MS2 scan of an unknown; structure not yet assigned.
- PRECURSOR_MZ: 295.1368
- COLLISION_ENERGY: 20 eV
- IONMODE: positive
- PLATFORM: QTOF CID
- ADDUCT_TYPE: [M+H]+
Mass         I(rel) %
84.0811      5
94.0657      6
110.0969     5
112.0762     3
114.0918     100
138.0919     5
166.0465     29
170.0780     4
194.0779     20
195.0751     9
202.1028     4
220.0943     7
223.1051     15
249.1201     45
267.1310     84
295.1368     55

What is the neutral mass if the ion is [M+H]+? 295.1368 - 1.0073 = 294.1295 Da.
Taking C14H16F2N4O from the 25 candidates at 10 ppm (+1.0 ppm error, RDBE 8).
MS2 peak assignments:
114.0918 C6H12NO+, loss of C8H5F2N3
112.0762 C6H10NO+, loss of C8H7F2N3
84.0811 C5H10N+, loss of C9H7F2N3O; tetrahydropyridinium (piperidine type)
This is 1-{[1-(2,6-difluorophenyl)-1H-1,2,3-triazol-4-yl]methyl}piperidin-4-ol (C14H16F2N4O): OC1CCN(Cc2cn(-c3c(F)cccc3F)nn2)CC1
